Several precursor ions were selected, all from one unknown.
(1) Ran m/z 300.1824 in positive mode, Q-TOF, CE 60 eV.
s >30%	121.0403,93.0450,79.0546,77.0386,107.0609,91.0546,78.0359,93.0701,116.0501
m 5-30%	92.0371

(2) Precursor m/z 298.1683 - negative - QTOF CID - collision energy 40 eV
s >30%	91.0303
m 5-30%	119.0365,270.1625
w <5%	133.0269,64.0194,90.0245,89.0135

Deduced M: 299.1751 from 300.1824 as [M+H]+; 299.1756 from 298.1683 as [M-H]-.
Provide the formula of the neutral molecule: C16H21N5O
What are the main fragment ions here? from the [M-H]- precursor, 119.0365 C5H3N4-
2D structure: O=C(NC1CCCCC12CCCC2)c1ccc2nnnn2c1
